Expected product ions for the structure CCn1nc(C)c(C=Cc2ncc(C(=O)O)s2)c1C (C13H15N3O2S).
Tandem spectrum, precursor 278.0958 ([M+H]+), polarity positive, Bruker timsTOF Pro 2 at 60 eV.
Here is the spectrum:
80.050 [443] [C5H6N+], 104.049 [506] [C7H6N+], 123.014 [507], 131.061 [360] [C8H7N2+], 136.021 [356], 162.036 [639], 170.072 [1000], 171.079 [560]
